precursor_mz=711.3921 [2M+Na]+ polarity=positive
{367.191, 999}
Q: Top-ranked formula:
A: C19H25FN4O
Q: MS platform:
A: Bruker timsTOF Pro 2
Q: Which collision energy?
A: 60 eV
Q: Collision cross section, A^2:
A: 275.2
